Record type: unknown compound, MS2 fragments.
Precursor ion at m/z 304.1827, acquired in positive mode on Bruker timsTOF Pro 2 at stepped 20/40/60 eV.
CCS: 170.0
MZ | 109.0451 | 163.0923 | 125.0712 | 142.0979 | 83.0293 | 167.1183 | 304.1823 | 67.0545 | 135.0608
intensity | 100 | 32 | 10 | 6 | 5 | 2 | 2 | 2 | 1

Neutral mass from [M+H]+: 304.1827 - 1.0073 = 303.1754 Da.
Considering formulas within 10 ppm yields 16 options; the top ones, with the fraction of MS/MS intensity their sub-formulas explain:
C14H23F2N3O2 -1.4 ppm, 79%
C17H22FN3O +2.4 ppm, 100%
C10H19F2N9 +7.5 ppm, 89%
C14H26FN3OS -8.7 ppm, 79%
Looks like C17H22FN3O is the answer: fragments fit, +2.4 ppm, RDBE 8.
Fragment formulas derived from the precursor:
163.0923 C11H12F+, loss of C6H11N3O
142.0979 C6H12N3O+, loss of C11H11F
125.0712 C6H9N2O+, loss of C11H14FN
109.0451 C7H6F+, loss of C10H17N3O; fluorobenzyl
Explained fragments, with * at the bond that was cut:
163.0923 *C(c1ccc(F)cc1)C1CCC1
142.0979 *NCC(O)Cn1cccn1
125.0712 *CC(O)Cn1cccn1
109.0451 *C(*)c1ccc(F)cc1
ID: c1(C(NCC(O)Cn2cccn2)C2CCC2)ccc(F)cc1  FORMULA: C17H22FN3O
